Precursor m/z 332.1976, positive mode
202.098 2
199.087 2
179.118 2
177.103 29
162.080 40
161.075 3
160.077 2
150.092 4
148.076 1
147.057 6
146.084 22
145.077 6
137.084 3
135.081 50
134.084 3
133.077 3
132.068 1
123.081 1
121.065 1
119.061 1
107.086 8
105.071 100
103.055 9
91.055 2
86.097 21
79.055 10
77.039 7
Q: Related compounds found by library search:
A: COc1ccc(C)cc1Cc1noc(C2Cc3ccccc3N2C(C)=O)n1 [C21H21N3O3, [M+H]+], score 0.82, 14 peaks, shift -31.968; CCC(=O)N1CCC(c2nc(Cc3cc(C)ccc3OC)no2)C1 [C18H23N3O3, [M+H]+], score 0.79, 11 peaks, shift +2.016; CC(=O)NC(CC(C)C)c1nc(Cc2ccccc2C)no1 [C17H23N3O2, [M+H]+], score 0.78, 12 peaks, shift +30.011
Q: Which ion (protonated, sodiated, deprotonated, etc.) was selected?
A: [M+H]+
Q: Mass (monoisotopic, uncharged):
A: 331.1896
Q: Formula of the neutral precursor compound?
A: C18H25N3O3
Q: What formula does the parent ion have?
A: C18H26N3O3+
Q: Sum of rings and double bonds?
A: 8
Q: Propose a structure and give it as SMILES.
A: COc1ccc(C)cc1Cc1noc(C(CC(C)C)NC(C)=O)n1
Q: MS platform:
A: Bruker timsTOF Pro 2
Q: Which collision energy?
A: 40 eV
Q: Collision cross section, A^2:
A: 180.3
